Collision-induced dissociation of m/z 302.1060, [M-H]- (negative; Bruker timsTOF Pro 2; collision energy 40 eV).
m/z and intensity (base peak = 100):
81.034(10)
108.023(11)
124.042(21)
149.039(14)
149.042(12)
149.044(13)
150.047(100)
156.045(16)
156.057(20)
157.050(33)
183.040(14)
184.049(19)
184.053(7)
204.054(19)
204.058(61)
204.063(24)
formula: C14H14FN5O2
smiles: NC(=O)C1CCC1C(=O)Nc1cnn(-c2ncccc2F)c1
